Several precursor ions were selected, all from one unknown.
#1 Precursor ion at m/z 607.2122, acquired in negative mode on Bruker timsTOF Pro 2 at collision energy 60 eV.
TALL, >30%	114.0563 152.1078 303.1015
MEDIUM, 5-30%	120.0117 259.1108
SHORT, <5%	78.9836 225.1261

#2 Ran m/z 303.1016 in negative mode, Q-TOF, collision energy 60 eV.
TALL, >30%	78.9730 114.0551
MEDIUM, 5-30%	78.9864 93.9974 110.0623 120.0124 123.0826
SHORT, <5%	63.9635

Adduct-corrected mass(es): 304.1097 from 607.2122 as [2M-H]-, 304.1089 from 303.1016 as [M-H]-.
So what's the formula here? C12H20N2O5S
Fragment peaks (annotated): from the [M-H]- precursor, 123.0826 C8H11O-, 120.0124 C3H6NO2S-, 114.0551 C5H8NO2-, 93.9974 CH4NO2S-, 78.9730 HNO2S-
Structure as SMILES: CS(=O)(=O)N1CCCC(C(=O)N2CCCC2C(=O)O)C1
What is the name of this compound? (2R)-1-(1-methanesulfonylpiperidine-3-carbonyl)pyrrolidine-2-carboxylic acid
